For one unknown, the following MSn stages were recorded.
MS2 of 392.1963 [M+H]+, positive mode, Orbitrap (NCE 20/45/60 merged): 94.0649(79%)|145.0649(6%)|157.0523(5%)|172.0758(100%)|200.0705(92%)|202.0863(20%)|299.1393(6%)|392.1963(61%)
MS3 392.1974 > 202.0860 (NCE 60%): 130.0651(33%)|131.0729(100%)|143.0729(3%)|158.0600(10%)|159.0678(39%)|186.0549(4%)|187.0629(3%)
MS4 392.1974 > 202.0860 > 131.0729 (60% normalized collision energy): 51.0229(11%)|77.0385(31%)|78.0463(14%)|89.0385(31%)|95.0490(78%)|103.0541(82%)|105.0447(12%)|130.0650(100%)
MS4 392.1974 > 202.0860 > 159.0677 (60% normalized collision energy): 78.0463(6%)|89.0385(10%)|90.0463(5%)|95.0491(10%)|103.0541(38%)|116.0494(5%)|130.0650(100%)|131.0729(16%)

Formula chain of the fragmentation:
C23H26N3O3+ -(C11H14N2O)-> C12H12NO2+ -(C3H3O2)-> C9H9N+
C23H26N3O3+ -(C11H14N2O)-> C12H12NO2+ -(C2H3O)-> C10H9NO+
Question: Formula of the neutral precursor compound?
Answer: C23H25N3O3
Question: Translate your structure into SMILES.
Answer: O(C)c1ccc2cc(C(=O)N3CCC(O)(Cc4ccncc4)CC3)c(C)nc2c1
